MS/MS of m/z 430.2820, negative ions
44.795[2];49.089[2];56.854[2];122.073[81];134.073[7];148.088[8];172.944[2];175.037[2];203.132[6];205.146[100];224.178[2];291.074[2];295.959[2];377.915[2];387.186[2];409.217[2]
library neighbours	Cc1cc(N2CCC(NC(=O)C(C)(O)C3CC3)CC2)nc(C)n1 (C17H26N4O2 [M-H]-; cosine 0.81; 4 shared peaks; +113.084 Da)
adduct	[M+HCOO]-
neutral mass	385.2842
formula	C22H35N5O
fragments	205.146 C11H17N4-, 203.132 C11H15N4-, 148.088 C8H10N3-, 134.073 C7H8N3-, 122.073 C6H8N3-
smiles	CCc1cc(N2CCC(NC(=O)NC3CCCCC34CCCC4)CC2)ncn1
instrument	Bruker timsTOF Pro 2
collision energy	60 eV
ccs	218.1
